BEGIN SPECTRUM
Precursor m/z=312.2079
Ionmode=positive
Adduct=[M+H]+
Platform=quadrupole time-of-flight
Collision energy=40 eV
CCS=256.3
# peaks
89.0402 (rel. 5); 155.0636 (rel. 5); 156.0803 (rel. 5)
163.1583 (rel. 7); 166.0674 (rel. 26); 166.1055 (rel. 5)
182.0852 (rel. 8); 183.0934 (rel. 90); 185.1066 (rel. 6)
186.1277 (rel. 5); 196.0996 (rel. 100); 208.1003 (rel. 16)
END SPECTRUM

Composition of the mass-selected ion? C19H26N3O+. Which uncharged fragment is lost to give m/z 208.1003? C5H14NO. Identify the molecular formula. C19H25N3O. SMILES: CN(C)Cc1cccc(-c2ccc(NCC3CCCO3)nc2)c1.
